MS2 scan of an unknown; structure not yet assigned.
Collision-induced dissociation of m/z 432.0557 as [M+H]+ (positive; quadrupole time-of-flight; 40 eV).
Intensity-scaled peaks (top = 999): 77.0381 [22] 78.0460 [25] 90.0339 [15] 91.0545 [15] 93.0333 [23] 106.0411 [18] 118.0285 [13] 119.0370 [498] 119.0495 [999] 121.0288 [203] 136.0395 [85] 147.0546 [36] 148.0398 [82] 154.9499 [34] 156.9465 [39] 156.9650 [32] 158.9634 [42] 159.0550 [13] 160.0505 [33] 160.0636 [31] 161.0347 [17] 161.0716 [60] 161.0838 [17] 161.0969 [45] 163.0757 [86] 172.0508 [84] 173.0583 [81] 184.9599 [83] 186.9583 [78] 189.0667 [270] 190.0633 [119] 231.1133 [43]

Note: [M+H]+ assumed; M = 432.0557 - 1.0073 = 431.0484 Da.
Elemental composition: C19H18BrN3O4, +0.8 ppm, RDBE 12.
The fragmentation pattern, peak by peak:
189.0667 C10H9N2O2+, loss of C9H10BrNO2
184.9599 C7H6BrO+, loss of C12H13N3O3
172.0508 C9H6N3O+, loss of C10H13BrO3
161.0716 C9H9N2O+, loss of C10H10BrNO3
148.0398 C8H6NO2+, loss of C11H13BrN2O2
119.0495 C8H7O+, loss of C11H12BrN3O3
119.0370 C7H5NO+, loss of C12H14BrN2O3
Verdict: CC(C)Oc1ccc(-c2nonc2NC(=O)COc2ccc(Br)cc2)cc1 (formula C19H18BrN3O4).
